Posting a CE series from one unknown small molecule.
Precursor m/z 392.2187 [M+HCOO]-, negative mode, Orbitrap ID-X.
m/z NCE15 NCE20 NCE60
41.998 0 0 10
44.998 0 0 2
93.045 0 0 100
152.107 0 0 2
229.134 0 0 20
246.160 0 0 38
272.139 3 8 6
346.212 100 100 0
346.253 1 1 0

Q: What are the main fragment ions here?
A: 346.212 C19H28N3O3-; 246.160 C14H20N3O-; 229.134 C14H17N2O-; 41.998 CNO-
Q: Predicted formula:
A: C19H29N3O3
Q: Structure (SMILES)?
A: CC(NC(=O)OC(C)(C)C)C1CCC(C(=O)Nc2ccncc2)CC1
